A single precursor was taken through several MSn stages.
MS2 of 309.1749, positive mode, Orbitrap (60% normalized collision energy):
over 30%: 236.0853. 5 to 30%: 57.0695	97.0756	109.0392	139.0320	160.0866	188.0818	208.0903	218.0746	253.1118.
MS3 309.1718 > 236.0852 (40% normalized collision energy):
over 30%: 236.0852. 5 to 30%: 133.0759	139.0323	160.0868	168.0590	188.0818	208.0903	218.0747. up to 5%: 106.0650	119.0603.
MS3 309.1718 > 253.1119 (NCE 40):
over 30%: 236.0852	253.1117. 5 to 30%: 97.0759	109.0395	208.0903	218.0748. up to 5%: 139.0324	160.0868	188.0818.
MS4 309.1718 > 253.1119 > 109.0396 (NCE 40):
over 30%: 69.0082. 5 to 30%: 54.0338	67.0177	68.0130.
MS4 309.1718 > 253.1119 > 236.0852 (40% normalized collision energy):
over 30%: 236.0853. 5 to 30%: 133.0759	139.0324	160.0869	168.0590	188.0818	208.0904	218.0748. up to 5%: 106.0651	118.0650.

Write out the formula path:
C15H25N4OS+ -(C4H11N)-> C11H14N3OS+
C15H25N4OS+ -(C4H8)-> C11H17N4OS+ -(C6H12N2S)-> C5H5N2O+
C15H25N4OS+ -(C4H8)-> C11H17N4OS+ -(H3N)-> C11H14N3OS+
Question: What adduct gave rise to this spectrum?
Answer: [M+H]+
Question: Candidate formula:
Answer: C15H24N4OS
Question: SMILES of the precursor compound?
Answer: CSc1nc(C)cc(N2CCC(C(=O)NC(C)(C)C)C2)n1
